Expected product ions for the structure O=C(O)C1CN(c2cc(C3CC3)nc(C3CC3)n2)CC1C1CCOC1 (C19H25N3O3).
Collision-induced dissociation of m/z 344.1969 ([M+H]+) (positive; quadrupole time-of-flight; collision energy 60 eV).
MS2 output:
mass = [228.150, 188.119, 344.198, 226.134, 94.066, 159.093, 92.050, 144.082, 201.138, 93.063, 174.105, 300.171];
relInt = [100, 37, 17, 17, 13, 11, 8, 8, 7, 6, 6, 6];
ion = ["C14H18N3+", "C11H14N3+", "C19H26N3O3+", "C14H16N3+", "C6H8N+", "C10H11N2+", "C6H6N+", "C10H10N+", "", "", "C10H12N3+", "C17H22N3O2+"]
